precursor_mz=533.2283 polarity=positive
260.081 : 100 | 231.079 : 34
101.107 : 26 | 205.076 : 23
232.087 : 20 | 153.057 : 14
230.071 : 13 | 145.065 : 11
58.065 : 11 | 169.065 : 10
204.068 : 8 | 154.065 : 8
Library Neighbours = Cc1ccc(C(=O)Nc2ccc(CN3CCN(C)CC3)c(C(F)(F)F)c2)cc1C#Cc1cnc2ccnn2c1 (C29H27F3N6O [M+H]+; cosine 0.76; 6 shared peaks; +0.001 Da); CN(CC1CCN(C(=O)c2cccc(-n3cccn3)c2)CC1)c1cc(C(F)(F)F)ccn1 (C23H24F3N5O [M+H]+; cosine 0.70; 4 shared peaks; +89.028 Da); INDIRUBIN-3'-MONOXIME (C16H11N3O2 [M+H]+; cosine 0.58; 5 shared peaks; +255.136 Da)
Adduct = [M+H]+
Neutral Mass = 532.2198
Candidate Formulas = C26H36F3O6P (+1.6 ppm), C29H27F3N6O (+2.2 ppm), C25H33ClF4N4O2 (-3.4 ppm), C25H34FN6O2PS (+4.6 ppm); 204 CHNOPSFCl formulas within 5 ppm
Formula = C29H27F3N6O
Precursor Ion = C29H28F3N6O+
Class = Benzene and substituted derivatives / Anilides
Smiles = Cc1ccc(C(=O)Nc2ccc(CN3CCN(C)CC3)c(C(F)(F)F)c2)cc1C#Cc1cnc2cccnn12
Name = Ponatinib
Instrument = Orbitrap ID-X, MSn scans merged into one pseudo-MS2
Collision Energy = NCE 20/30/40/60 merged
